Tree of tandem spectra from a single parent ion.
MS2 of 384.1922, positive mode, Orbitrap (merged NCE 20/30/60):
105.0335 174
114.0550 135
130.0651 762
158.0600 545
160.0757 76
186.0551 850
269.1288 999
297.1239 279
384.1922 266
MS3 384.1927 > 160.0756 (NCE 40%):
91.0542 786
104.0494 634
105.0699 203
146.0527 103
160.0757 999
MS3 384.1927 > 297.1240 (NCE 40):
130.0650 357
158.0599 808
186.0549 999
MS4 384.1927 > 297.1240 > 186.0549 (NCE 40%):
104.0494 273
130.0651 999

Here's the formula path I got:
C21H26N3O4+ -(C11H16N2O3)-> C10H10NO+
C21H26N3O4+ -(C4H9NO)-> C17H17N2O3+ -(C6H9NO)-> C11H8NO2+
1. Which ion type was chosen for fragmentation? [M+H]+
2. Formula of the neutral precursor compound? C21H25N3O4
3. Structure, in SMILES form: C1CCN(C(=O)c2oc(-c3ccccc3)nc2C)C(C(=O)N2CCOCC2)C1
4. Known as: 4-[1-(4-methyl-2-phenyl-1,3-oxazole-5-carbonyl)piperidine-2-carbonyl]morpholine
